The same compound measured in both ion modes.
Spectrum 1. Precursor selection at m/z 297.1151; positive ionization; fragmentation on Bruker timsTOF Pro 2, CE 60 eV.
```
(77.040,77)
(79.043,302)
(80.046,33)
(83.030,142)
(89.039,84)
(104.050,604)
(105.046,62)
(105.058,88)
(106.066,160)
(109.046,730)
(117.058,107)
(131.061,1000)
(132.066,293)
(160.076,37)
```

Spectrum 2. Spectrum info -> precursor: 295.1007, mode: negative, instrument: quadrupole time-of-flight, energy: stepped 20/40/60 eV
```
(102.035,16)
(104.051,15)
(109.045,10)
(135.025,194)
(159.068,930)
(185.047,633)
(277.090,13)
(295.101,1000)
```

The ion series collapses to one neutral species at 296.1078 from 297.1151 as [M+H]+; 296.1080 from 295.1007 as [M-H]-.
State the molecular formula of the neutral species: C16H13FN4O
Exercise: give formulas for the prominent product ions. from the [M+H]+ precursor, 109.046 C7H6F+
Proposed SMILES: O=C(Cc1ccc(F)cc1)Nc1cc(-c2ccncc2)n[nH]1
